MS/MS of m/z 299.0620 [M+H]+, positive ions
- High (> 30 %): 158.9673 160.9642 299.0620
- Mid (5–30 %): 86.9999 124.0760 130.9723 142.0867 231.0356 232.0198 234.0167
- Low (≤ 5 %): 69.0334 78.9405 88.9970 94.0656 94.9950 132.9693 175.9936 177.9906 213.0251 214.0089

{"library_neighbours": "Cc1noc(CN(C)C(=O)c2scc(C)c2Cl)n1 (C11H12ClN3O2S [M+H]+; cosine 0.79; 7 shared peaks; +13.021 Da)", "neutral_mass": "298.0543", "formula": "C13H15ClN2O2S", "fragments": "231.0356 C9H12ClN2OS+, 158.9673 C6H4ClOS+, 130.9723 C5H4ClS+, 124.0760 C7H10NO+, 69.0334 C4H5O+", "smiles": "Cc1csc(C(=O)N2CC(NC(=O)C3CC3)C2)c1Cl", "instrument": "Bruker timsTOF Pro 2", "collision_energy": "20/40/60 eV combined", "ccs": "166.3"}
